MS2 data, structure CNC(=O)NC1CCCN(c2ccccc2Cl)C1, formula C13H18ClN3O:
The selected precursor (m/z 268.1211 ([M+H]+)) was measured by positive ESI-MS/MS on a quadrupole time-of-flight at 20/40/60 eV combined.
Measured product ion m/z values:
84.0813 / 0.107 | 111.0003 / 0.200 | 130.0660 / 0.114 | 138.0113 / 0.274 | 140.0269 / 0.105 | 166.0427 / 0.142 | 194.0739 / 1.000 | 211.1002 / 0.150 | 237.0796 / 0.358 | 268.1217 / 0.195
Collision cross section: 155.4
